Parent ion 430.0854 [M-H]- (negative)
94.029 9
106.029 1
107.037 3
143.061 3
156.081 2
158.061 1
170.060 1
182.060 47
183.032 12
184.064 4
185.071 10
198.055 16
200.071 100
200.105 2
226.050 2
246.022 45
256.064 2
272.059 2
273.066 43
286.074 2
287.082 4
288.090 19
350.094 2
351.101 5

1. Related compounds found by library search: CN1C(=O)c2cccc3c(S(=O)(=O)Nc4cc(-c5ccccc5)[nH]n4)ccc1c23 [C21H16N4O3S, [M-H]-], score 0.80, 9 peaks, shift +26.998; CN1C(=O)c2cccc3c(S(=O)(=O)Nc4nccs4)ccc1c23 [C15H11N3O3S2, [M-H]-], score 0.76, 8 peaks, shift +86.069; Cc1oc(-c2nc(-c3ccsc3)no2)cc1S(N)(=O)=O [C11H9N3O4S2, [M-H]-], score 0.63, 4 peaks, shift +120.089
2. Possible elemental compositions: C23H14FN3O5 (+2.2 ppm), C23H17N3O4S (-3.0 ppm), C10H25Cl2F2N7OS2 (+4.6 ppm), C9H16F6N7O4P (+4.9 ppm); 133 CHNOPSFCl formulas within 5 ppm
3. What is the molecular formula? C23H17N3O4S
4. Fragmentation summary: 246.022 C12H8NO3S-; 185.071 C11H9N2O-; 107.037 C6H5NO-; 94.029 C5H4NO-
5. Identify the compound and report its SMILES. CN1C(=O)c2cccc3c(S(=O)(=O)Nc4ccc(Oc5ccncc5)cc4)ccc1c23
6. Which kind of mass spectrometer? Orbitrap ID-X
7. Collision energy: 60% (normalized)
